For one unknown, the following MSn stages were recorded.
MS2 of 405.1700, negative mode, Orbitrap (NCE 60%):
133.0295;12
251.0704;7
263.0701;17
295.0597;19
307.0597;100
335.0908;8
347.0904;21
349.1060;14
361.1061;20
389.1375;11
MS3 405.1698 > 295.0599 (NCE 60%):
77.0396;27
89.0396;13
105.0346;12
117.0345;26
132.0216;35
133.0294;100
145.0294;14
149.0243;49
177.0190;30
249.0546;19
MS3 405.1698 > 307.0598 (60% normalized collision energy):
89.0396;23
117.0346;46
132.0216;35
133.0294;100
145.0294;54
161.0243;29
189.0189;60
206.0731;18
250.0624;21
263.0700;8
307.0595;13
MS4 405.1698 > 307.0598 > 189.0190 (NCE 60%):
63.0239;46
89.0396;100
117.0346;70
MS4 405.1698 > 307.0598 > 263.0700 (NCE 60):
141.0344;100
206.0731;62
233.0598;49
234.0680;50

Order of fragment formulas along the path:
C25H25O5- -(C8H14)-> C17H11O5-
Q: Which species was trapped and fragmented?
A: [M-H]-
Q: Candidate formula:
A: C25H26O5
Q: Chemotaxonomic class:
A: Phenylpropanoids and polyketides > Isoflavonoids > Isoflavans
Q: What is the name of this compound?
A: 6,8-diprenylgenistein
Q: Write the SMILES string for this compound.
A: C(C)(C)=CCc1c(O)c(CC=C(C)C)c2occ(-c3ccc(O)cc3)c(=O)c2c1O
Q: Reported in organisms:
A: Millettia pachycarpa, Glycyrrhiza uralensis, Glycyrrhiza inflata and 7 more
